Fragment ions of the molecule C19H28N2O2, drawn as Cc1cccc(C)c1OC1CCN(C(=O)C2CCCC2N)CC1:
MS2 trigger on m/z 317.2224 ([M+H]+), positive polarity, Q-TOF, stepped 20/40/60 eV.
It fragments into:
over 30%: [84.081 [C5H10N+]	206.155 [C13H20NO+]	317.223 [C19H29N2O2+]]
5 to 30%: [67.054 [C5H7+]	69.070 [C5H9+]	112.076 [C6H10NO+]	300.196 [C19H26NO2+]]
up to 5%: [94.065 [C6H8N+]	95.049 [C6H7O+]	105.070 [C8H9+]	232.134 [C14H18NO2+]]
CCS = 183.8
